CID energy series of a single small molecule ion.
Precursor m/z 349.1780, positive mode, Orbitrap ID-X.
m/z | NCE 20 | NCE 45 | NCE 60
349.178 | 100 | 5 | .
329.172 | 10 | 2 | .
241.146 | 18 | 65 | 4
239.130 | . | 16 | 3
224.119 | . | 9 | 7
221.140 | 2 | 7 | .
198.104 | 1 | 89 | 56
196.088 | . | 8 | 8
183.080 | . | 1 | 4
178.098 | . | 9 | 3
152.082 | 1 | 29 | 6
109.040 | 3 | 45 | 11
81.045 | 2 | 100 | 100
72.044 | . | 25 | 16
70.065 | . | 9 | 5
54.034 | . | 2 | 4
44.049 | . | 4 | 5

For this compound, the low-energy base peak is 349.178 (C16H22FN6O2+) and the high-energy base peak is 81.045 (C4H5N2+).
{"adduct": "[M+H]+", "fragments": "329.172 C16H21N6O2+, 81.045 C4H5N2+, 72.044 C3H6NO+", "formula": "C16H21FN6O2", "smiles": "CC(C)c1nc(N2CCN(C(=O)Cn3cccn3)CC2)[nH]c(=O)c1F"}
